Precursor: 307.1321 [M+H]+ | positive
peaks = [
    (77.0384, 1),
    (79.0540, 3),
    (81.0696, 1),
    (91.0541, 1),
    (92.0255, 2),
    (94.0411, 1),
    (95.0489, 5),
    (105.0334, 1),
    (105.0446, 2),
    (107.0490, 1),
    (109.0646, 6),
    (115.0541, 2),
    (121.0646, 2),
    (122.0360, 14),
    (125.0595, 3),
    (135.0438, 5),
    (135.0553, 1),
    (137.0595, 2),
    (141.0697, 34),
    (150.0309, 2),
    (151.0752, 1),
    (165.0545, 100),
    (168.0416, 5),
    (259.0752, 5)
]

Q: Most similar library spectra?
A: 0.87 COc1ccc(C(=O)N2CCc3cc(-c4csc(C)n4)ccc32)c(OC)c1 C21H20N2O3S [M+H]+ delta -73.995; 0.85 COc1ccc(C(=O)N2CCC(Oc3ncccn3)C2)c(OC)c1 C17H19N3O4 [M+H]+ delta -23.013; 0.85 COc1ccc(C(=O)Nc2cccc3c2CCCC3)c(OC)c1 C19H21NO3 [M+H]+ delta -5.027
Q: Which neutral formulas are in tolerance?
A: C15H27ClS2 (+1.8 ppm), C20H18O3 (-2.5 ppm), C11H20FN4O3P (-2.9 ppm); 20 CHNOPSFCl formulas within 5 ppm
Q: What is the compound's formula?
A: C20H18O3
Q: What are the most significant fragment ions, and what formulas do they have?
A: 165.0545 C9H9O3+, 141.0697 C11H9+, 122.0360 C7H6O2+, 109.0646 C7H9O+, 95.0489 C6H7O+
Q: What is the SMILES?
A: c1(OC)ccc(C(=O)Cc2ccc3ccccc3c2)c(OC)c1
Q: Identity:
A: 1-(2,4-dimethoxyphenyl)-2-(2-naphthyl)ethanone
Q: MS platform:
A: Orbitrap ID-X
Q: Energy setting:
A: NCE 60
